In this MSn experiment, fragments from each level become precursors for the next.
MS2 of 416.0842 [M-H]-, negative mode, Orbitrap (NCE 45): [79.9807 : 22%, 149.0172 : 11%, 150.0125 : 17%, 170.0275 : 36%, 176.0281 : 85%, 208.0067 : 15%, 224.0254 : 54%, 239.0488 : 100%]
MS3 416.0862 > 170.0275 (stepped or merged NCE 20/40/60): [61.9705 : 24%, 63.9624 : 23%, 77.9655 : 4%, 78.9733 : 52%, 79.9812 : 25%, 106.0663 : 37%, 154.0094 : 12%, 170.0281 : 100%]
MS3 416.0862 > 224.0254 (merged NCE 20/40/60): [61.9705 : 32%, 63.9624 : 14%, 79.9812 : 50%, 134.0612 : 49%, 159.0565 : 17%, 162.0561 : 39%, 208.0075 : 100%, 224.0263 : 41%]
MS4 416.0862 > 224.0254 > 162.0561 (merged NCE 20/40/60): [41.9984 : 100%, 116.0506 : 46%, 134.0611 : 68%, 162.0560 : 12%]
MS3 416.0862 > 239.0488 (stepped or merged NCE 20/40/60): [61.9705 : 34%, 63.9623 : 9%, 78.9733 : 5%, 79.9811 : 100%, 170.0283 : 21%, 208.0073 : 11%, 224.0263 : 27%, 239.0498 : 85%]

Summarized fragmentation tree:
C18H18N5O3S2- -(C11H10N4OS)-> C7H8NO2S-
C18H18N5O3S2- -(C8H7N3S)-> C10H11N2O3S-
Suggest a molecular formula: C18H19N5O3S2
Annotation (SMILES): c1nc(N2CCN(C(=O)c3cc(S(N)(=O)=O)ccc3C)CC2)c2ccsc2n1
